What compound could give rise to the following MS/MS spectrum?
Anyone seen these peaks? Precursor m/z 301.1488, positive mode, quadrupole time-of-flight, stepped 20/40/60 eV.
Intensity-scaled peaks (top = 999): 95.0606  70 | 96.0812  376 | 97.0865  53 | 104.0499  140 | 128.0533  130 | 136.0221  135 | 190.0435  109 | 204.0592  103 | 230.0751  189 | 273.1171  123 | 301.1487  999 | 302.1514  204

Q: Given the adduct [M+H]+, what is the neutral mass? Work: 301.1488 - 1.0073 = 300.1415 Da.
Tolerance 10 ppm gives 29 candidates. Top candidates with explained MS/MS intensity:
C16H20N4S +2.2 ppm, 84%
C15H22ClFN2O +3.5 ppm, 68%
C15H25ClN2S -3.9 ppm, 52%
C14H22FN2O2P +4.1 ppm, 68%
C13H24N4S2 -9.0 ppm, 52%
With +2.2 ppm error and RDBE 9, C16H20N4S fits the fragments better than the alternatives.
Here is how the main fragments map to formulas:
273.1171 C14H17N4S+, loss of ethylene (C2H4)
230.0751 C12H12N3S+, loss of pyrrolidine (C4H9N)
204.0592 C10H10N3S+, loss of C6H11N
190.0435 C9H8N3S+, loss of C7H13N
96.0812 C6H10N+, loss of C10H11N3S
95.0606 C5H7N2+, loss of C11H14N2S
Answer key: 1'-(3-phenyl-1,2,4-thiadiazol-5-yl)-1,3'-bipyrrolidine (C16H20N4S); SMILES c1ccc(-c2nsc(N3CCC(N4CCCC4)C3)n2)cc1
